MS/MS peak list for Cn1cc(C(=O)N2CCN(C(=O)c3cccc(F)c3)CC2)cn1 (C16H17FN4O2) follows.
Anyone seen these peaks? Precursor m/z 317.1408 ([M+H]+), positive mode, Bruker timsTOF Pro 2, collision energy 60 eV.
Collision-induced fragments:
74.015 2
75.023 3 C6H3+
82.029 3 C4H4NO+
95.029 28 C6H4F+
109.040 100 C5H5N2O+
123.024 9 C7H4FO+
CCS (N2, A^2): 176.5
